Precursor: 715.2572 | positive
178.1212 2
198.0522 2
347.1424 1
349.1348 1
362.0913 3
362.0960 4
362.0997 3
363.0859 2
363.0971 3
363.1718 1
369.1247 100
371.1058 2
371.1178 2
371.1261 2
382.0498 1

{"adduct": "[2M+Na]+", "formula": "C18H22N2O3S", "smiles": "Cc1ccc(S(=O)(=O)N(CC2CCOC2)C2CC2)c2cccnc12", "name": "N-cyclopropyl-8-methyl-N-[(oxolan-3-yl)methyl]quinoline-5-sulfonamide", "instrument": "Bruker timsTOF Pro 2", "collision_energy": "stepped 20/40/60 eV", "ccs": "257.4"}
